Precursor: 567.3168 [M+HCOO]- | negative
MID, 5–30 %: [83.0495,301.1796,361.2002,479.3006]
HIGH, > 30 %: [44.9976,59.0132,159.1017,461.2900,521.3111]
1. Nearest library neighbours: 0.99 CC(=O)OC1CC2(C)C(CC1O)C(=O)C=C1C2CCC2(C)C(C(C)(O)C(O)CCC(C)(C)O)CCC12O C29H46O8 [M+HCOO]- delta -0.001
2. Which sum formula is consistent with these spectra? C29H46O8
3. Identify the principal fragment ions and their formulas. 521.3111 C29H45O8-; 479.3006 C27H43O7-; 461.2900 C27H41O6-; 361.2002 C21H29O5-; 301.1796 C19H25O3-; 159.1017 C8H15O3-; 59.0132 C2H3O2-; 44.9976 CHO2-
4. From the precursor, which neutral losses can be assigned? CH2O2 (formic acid from the adduct) to 521.3111
5. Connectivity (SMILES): CC(=O)OC1CC2C(=O)C=C3C(CCC4(C)C(C(C)(O)C(O)CCC(C)(C)O)CCC34O)C2(C)CC1O
6. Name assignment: 3-O-Acetyl-20-hydroxyecdysone
7. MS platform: Orbitrap ID-X
8. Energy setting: NCE 30
